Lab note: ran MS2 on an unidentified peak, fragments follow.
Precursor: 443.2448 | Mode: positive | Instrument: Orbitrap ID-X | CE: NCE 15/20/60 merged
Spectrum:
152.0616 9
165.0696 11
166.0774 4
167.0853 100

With [M+H]+ as the ion type, we get M = 443.2448 - 1.0073 = 442.2375.
Elemental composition C27H30N4O2 (+1.5 ppm, RDBE 15), picked from 55 formulas within 5 ppm.
So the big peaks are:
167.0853 C13H11+, loss of C14H20N4O2
166.0774 C13H10+, loss of C14H21N4O2
165.0696 C13H9+, loss of C14H22N4O2
We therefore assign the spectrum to O=C(c1cc(C2CCOCC2)ncn1)N1CCN(C(c2ccccc2)c2ccccc2)CC1, a compound of formula C27H30N4O2.
